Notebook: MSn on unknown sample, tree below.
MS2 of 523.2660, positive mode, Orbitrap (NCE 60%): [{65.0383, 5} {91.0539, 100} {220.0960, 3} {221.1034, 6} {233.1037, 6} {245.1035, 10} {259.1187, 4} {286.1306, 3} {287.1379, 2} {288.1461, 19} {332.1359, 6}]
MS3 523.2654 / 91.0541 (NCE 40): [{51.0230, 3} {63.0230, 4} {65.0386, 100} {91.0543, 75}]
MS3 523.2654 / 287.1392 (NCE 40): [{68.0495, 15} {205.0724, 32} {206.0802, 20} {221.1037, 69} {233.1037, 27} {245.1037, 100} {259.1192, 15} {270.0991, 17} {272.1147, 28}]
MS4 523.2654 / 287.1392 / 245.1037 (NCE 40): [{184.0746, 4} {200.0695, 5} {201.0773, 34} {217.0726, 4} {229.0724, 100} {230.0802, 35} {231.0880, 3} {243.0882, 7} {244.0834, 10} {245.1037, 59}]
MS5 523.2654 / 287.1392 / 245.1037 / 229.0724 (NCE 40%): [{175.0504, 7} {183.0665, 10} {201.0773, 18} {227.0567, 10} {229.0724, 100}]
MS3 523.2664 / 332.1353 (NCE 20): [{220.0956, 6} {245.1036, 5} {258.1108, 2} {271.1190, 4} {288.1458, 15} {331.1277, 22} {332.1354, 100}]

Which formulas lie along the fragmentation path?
C27H35N6O5+, minus C20H28N6O5 gives C7H7+
C27H35N6O5+, minus C11H16N4O2 gives C16H19N2O3+, minus C2H4N gives C14H15NO3+, minus CH4 gives C13H11NO3+
C27H35N6O5+, minus C12H17NO gives C15H18N5O4+
adduct: [M+H]+
formula: C27H34N6O5
smiles: COc1cc2nc(N3CCN(C(=O)OCc4ccccc4)C(C(=O)NC(C)(C)C)C3)nc(N)c2cc1OC
